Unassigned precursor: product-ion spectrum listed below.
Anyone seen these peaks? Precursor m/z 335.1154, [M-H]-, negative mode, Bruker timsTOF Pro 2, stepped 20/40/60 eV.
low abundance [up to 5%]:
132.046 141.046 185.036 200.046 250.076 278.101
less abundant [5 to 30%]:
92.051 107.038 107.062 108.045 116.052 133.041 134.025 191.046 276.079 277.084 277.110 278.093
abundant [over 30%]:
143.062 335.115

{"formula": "C18H16N4O3", "groups": "amide, benzene ring, pyrazole", "smiles": "NC(=O)COc1cccc(NC(=O)c2cnn(-c3ccccc3)c2)c1"}
